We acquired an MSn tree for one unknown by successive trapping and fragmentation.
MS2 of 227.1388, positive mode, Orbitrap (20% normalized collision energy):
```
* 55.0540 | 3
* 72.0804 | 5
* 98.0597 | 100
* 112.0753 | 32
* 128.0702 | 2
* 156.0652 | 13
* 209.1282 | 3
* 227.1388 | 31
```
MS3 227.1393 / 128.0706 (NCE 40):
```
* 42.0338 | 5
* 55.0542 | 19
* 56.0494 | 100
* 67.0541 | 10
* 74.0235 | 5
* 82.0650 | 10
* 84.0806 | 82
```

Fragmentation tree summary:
C11H19N2O3+, minus C5H9NO gives C6H10NO2+
{"adduct": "[M+H]+", "formula": "C11H18N2O3", "smiles": "O=C(O)C1CCN(C(=O)N2CCCC2)CC1", "name": "1-(pyrrolidine-1-carbonyl)piperidine-4-carboxylic acid"}
